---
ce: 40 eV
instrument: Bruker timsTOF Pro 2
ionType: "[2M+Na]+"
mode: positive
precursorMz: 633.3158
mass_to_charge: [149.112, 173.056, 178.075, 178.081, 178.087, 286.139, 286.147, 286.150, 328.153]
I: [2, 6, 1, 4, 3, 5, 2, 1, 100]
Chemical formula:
C17H23NO4
Q: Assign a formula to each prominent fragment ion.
328.153 C17H23NNaO4+, 286.139 C15H21NNaO3+, 178.087 C10H12NO2+
Write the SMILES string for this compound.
Cc1ccccc1CC(=O)N(CCC(=O)O)C1CCOCC1
